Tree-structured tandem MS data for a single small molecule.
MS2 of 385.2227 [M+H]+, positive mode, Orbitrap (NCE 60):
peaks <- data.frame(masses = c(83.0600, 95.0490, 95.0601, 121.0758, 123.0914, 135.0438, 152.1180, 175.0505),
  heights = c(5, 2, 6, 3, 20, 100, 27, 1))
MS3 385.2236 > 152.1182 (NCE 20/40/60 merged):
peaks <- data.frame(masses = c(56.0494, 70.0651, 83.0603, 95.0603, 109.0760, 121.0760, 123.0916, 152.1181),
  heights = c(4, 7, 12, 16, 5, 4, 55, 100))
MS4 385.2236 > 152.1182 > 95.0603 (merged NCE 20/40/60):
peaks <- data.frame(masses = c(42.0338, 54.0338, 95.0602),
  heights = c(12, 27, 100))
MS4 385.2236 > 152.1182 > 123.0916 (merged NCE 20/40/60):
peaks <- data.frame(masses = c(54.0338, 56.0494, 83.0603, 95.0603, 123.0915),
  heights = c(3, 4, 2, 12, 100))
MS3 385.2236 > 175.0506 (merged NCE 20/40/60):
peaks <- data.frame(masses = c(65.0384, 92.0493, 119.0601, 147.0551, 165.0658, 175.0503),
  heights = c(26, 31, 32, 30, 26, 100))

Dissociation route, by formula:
C21H29N4O3+ -(C13H15NO3)-> C8H14N3+ -(C3H7N)-> C5H7N2+
C21H29N4O3+ -(C13H15NO3)-> C8H14N3+ -(CH3N)-> C7H11N2+
C21H29N4O3+ -(C12H22N2O)-> C9H7N2O2+
- Formula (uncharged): C21H28N4O3
- Top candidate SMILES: COc1ccccc1C(=O)NC(C(=O)N1CCC(c2nccn2C)C1)C(C)C
